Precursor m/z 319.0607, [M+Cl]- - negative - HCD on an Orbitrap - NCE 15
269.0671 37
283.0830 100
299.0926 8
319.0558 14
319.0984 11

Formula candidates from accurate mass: C14H12N4O3 (+1.3 ppm), C14H20O2S2 (+2.9 ppm), C11H16ClF3N2O (+3.4 ppm), C9H13ClN8O (+4.3 ppm); 16 CHNOPSFCl formulas within 5 ppm. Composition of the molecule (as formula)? C14H12N4O3. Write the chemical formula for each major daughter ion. 283.0830 C14H11N4O3-, 269.0671 C13H9N4O3-. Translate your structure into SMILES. COC(=O)c1[nH]ncc1NC(=O)c1ccc2cc[nH]c2c1.
